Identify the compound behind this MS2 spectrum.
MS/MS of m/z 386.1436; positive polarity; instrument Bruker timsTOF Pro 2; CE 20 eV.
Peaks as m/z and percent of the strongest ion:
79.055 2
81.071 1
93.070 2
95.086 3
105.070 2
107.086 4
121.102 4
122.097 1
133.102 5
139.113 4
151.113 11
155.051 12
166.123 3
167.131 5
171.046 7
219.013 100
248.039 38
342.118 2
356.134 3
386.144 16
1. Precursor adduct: [M+H]+
2. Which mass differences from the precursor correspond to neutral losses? CH2O (formaldehyde) to 356.134
3. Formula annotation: C18H24FNO5S
4. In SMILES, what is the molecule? C1(C2CC2)N(S(=O)(=O)c2cc(OC)c(OC)cc2F)CC12CCOCC2
